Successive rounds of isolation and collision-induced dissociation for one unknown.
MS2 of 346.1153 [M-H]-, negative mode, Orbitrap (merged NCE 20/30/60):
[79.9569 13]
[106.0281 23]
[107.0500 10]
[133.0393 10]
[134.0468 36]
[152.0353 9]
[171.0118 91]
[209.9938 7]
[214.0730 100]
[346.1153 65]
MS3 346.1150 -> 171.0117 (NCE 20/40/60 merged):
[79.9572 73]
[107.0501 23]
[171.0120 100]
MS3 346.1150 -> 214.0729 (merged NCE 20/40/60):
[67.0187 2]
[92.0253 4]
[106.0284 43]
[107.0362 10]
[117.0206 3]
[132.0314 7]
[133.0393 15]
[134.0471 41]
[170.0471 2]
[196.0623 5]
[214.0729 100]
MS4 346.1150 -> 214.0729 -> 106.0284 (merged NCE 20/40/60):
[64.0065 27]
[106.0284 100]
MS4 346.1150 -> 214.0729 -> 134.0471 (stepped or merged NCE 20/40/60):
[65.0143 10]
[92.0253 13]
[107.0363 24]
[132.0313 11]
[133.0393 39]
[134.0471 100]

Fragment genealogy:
C15H16N5O5- -(C5H8O4)-> C10H8N5O- -(C5H4O)-> C5H4N5-
{"formula": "C15H17N5O5", "np_class": "Alkaloids > Pseudoalkaloids > Purine alkaloids", "name": "Kinetin riboside", "smiles": "OCC1OC(n2cnc3c(NCc4ccco4)ncnc32)C(O)C1O", "main_genus": "Cocos"}
